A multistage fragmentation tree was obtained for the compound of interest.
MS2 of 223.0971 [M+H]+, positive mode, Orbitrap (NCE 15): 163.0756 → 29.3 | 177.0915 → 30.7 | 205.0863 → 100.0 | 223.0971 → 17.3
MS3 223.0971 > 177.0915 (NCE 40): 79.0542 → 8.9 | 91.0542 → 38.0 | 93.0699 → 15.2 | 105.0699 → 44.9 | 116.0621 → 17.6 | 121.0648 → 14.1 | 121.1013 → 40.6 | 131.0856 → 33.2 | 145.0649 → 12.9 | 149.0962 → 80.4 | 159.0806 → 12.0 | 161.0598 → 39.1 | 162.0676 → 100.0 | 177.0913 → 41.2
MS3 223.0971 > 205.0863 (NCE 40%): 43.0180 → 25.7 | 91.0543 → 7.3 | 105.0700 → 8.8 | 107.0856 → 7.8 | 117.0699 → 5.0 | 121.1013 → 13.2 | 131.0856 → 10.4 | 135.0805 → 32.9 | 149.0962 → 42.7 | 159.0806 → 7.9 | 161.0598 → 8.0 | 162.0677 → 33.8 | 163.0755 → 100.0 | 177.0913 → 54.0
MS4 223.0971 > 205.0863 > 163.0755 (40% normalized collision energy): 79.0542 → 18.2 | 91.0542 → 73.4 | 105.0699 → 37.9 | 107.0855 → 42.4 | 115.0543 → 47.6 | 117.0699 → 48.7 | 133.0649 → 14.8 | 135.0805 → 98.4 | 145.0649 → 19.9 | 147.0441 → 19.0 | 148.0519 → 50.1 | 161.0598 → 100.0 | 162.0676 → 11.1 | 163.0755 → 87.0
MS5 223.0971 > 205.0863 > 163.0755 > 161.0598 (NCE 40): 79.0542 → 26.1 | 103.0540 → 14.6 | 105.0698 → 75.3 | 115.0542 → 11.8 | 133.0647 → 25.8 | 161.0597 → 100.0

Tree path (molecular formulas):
C12H15O4+ -(CH2O2)-> C11H13O2+
C12H15O4+ -(H2O)-> C12H13O3+ -(C2H2O)-> C10H11O2+ -(H2)-> C10H9O2+
Formula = C12H14O4
Class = Azaphilones
Smiles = CC1=CC2=C(C)C(=O)C(C)(O)C(O)C2=CO1
